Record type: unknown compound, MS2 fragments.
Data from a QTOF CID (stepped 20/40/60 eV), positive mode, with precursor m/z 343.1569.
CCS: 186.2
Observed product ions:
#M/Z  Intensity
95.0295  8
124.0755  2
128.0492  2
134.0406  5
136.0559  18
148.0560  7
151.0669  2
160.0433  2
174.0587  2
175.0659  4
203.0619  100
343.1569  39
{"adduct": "[M+H]+", "neutral_mass": "342.1492", "formula": "C18H19FN4O2", "groups": "amide, lactam, benzene ring, piperidine, pyrazole, aryl fluoride", "smiles": "Cc1c(C(=O)N2CCCC3C(=O)NCC32)cnn1-c1ccc(F)cc1"}
